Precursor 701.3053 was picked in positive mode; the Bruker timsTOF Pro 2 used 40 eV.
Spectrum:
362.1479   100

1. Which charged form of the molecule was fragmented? [2M+Na]+
2. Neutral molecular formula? C19H21N3O3
